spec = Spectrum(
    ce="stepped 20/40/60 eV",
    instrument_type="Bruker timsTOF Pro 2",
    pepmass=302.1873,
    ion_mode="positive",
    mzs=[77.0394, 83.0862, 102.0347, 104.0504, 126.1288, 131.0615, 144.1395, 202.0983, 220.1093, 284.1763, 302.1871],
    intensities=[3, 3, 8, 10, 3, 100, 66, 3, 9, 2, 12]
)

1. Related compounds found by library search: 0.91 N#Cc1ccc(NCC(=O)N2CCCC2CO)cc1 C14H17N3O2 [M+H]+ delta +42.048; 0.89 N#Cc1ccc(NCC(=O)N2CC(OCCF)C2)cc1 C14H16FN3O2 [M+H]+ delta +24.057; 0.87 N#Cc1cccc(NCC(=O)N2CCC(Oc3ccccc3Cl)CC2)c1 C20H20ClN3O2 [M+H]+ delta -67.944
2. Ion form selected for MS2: [M+H]+
3. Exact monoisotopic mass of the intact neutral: 301.1790
4. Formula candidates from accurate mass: C15H28NO3P (-2.2 ppm), C9H25ClFN7O (+2.4 ppm), C16H28ClNO2 (-2.8 ppm), C17H23N3O2 (+3.3 ppm), C14H27N3O2S (-7.9 ppm); 16 CHNOPSFCl formulas within 10 ppm
5. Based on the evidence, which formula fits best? C17H23N3O2
6. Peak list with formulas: 220.1093 C11H14N3O2+, 144.1395 C8H18NO+, 131.0615 C8H7N2+, 104.0504 C7H6N+, 102.0347 C7H4N+
7. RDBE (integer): 8
8. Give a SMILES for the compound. CC1CCC(N(CCO)C(=O)CNc2ccc(C#N)cc2)C1
